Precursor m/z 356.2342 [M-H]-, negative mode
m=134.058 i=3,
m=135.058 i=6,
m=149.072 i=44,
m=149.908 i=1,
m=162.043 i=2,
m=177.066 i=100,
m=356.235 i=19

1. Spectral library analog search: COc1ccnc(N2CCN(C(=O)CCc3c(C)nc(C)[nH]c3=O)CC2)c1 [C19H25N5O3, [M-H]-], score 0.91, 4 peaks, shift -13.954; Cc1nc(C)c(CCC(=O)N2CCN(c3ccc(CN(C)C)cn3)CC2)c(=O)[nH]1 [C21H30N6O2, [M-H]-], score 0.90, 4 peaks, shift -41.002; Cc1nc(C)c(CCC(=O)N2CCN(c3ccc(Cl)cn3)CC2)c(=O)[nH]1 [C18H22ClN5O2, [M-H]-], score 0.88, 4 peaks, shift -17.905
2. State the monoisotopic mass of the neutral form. 357.2416
3. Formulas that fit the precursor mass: C21H31N3O2 (-0.4 ppm), C16H31F4N3O (+3.2 ppm), C14H28FN9O (+3.9 ppm), C19H36NO3P (-5.1 ppm); 20 CHNOPSFCl formulas within 10 ppm
4. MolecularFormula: C21H31N3O2
5. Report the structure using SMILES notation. CCN(C(=O)CCc1c(C)nc(C)[nH]c1=O)C1C2CC3CC(C2)CC1C3
6. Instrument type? Bruker timsTOF Pro 2
7. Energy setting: 40 eV
8. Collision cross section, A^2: 259.2
